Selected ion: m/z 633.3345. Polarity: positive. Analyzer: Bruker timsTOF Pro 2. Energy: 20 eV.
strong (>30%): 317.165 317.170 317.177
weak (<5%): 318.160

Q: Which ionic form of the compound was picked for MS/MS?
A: [2M+H]+
Q: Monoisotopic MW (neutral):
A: 316.1648
Q: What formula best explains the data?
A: C15H20N6O2
Q: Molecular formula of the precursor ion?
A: C30H41N12O4+
Q: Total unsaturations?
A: 9
